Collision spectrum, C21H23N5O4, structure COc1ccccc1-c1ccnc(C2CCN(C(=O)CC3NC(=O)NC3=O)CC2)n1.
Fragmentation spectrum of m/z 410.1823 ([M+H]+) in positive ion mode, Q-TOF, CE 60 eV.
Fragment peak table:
MZ:110.024, h:5;
MZ:187.087, h:9;
MZ:199.087, h:9;
MZ:209.073, h:5;
MZ:210.079, h:14;
MZ:210.115, h:15;
MZ:211.087, h:26;
MZ:212.094, h:14;
MZ:213.102, h:16;
MZ:221.108, h:15;
MZ:223.087, h:33;
MZ:225.102, h:39;
MZ:227.118, h:10;
MZ:237.103, h:83;
MZ:238.110, h:81;
MZ:251.119, h:8;
MZ:253.134, h:100;
MZ:268.145, h:33;
MZ:270.160, h:15;
MZ:296.140, h:12
Collision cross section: 191.1
